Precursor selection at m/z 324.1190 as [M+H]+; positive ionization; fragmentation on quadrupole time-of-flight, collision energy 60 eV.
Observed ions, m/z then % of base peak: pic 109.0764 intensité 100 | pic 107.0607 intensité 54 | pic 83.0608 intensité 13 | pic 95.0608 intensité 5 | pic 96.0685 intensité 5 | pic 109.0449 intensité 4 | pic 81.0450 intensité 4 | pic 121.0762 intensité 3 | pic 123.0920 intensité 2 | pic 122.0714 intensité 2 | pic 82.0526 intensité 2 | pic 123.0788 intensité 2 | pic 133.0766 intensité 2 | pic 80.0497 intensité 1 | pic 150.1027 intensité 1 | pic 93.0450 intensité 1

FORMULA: C15H18FN3O2S
GROUPS: sulfonamide; benzene ring; pyrrolidine; imidazole; aryl fluoride
SMILES: Cc1c(F)cccc1S(=O)(=O)N1CCC(c2nccn2C)C1
NAME: 2-[1-(3-fluoro-2-methylbenzenesulfonyl)pyrrolidin-3-yl]-1-methyl-1H-imidazole
